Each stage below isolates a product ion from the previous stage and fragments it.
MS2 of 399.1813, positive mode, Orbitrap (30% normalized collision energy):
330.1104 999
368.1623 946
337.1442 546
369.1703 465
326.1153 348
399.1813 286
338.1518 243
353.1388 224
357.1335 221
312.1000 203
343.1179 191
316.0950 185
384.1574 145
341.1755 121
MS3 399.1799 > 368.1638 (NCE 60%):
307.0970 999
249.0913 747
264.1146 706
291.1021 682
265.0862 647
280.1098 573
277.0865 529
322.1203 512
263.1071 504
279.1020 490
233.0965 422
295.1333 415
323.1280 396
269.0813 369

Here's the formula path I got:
C23H27O6+ -(CH3O)-> C22H24O5+
Adduct	[M+H-H2O]+
Formula	C23H28O7
Class	Tannins
Np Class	Shikimates and Phenylpropanoids > Lignans
Smiles	CC1C(C)Cc2cc3c(c(OC)c2-c2c(cc(OC)c(OC)c2OC)C1O)OCO3
Name	Gomisin O
Main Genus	Schisandra
